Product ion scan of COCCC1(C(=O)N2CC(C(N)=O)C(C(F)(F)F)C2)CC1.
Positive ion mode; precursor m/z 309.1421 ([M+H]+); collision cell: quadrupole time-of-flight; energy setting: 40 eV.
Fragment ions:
• {85.065, 100}
• {67.054, 42}
• {95.049, 23}
• {127.076, 15}
• {277.117, 10}
• {65.039, 5}
• {77.038, 5}
• {166.047, 3}
• {99.081, 3}
Ion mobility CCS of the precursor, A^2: 161.6
